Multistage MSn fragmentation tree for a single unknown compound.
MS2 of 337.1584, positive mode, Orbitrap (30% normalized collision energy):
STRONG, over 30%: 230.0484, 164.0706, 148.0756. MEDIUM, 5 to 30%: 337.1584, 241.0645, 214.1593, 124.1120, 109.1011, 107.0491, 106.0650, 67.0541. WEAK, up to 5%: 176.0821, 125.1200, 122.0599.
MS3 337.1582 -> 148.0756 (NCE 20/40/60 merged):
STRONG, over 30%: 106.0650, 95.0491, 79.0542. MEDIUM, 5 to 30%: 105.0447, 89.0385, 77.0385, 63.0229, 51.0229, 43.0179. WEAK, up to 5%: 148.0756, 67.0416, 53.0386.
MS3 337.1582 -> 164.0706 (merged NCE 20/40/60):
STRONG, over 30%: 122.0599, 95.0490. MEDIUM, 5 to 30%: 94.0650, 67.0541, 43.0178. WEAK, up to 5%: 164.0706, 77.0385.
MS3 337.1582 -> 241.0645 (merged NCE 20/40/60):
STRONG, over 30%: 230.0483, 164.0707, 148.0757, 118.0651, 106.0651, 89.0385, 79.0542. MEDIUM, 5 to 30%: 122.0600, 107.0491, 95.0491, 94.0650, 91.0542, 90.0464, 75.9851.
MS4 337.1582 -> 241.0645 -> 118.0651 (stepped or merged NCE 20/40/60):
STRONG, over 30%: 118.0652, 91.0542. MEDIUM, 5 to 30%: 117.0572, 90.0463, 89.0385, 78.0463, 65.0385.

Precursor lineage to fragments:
C17H25N2O3S+ -(C8H15NO2S)-> C9H10NO+
C17H25N2O3S+ -(C7H12)-> C10H13N2O3S+ -(C2H5NO3S)-> C8H8N+
{"adduct": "[M+H]+", "formula": "C17H24N2O3S", "smiles": "CC(=O)NCc1ccc(S(=O)(=O)N2CC3(CCCCC3)C2)cc1"}
